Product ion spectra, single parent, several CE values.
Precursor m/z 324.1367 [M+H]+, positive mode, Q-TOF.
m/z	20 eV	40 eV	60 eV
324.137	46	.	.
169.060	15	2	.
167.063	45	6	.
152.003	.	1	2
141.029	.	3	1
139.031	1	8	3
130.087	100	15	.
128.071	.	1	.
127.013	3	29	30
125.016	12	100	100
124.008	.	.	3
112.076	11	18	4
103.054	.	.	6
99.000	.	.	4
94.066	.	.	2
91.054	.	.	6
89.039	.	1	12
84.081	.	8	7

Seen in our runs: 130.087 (C6H12NO2+) tops the low-energy scan, 125.016 (C7H6Cl+) tops the high-energy scan.
1. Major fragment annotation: 167.063 C10H12Cl+; 130.087 C6H12NO2+; 125.016 C7H6Cl+; 112.076 C6H10NO+; 89.039 C7H5+
2. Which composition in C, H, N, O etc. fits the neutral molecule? C17H22ClNO3
3. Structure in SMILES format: CC(C)C(C(=O)N1CCC(C(=O)O)CC1)c1cccc(Cl)c1
